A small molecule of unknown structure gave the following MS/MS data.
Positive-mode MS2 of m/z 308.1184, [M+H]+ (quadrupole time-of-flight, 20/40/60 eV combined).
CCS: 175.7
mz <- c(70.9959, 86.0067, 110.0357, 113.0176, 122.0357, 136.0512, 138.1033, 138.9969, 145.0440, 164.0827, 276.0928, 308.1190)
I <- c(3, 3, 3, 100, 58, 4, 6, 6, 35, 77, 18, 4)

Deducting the [M+H]+ adduct from the precursor gives 308.1184 - 1.0073 = 307.1111 Da.
41 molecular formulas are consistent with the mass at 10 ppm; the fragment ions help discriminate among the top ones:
C10H18FN5O3S -1.0 ppm, 100%
C11H22N3O3PS -2.7 ppm, 100%
C13H17N5O2S +2.7 ppm, 100%
C10H15F2N5O4 +6.2 ppm, 100%
C15H15F2N3O2 -6.9 ppm, 98%
Coverage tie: C13H17N5O2S and C10H15F2N5O4. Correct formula C13H17N5O2S, mass error +2.7 ppm, RDBE 8.
Annotated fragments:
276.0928 C12H14N5OS+, loss of methanol (CH4O)
164.0827 C8H10N3O+, loss of C5H8N2OS
145.0440 C5H9N2OS+, loss of C8H9N3O
138.9969 C5H3N2OS+, loss of C8H15N3O
138.1033 C7H12N3+, loss of C6H6N2O2S
136.0512 C6H6N3O+, loss of C7H12N2OS
122.0357 C5H4N3O+, loss of C8H14N2OS
113.0176 C4H5N2S+, loss of C9H13N3O2
110.0357 C4H4N3O+, loss of C9H14N2OS
Give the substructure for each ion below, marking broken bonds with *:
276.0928 *Cc1csc(NC(=O)Nc2cc(C3CC3C)n[nH]2)n1
164.0827 *C(=O)Nc1cc(C2CC2C)n[nH]1
145.0440 *Nc1nc(COC)cs1
138.9969 *Cc1csc(NC(*)=O)n1
Final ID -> COCc1csc(NC(=O)Nc2cc(C3CC3C)n[nH]2)n1 | C13H17N5O2S
